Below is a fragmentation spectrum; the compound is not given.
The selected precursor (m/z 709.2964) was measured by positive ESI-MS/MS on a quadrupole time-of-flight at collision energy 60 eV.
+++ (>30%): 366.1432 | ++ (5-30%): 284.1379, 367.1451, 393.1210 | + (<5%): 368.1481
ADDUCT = [2M+Na]+
FORMULA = C18H21N3O4
SMILES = COc1cc(OC)cc(N2CCC(NC(=O)c3cc[nH]c3C)C2=O)c1
NAME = N-[1-(3,5-dimethoxyphenyl)-2-oxopyrrolidin-3-yl]-2-methyl-1H-pyrrole-3-carboxamide
